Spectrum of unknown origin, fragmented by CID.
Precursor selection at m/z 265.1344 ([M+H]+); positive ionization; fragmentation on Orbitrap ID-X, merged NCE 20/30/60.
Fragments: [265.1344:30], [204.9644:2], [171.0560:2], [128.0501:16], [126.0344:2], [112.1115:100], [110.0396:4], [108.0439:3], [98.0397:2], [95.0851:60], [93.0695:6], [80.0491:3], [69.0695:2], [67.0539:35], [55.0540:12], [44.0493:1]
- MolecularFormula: C14H17FN2O2
- SMILES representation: OC1(CNc2nc3c(F)cccc3o2)CCCCC1
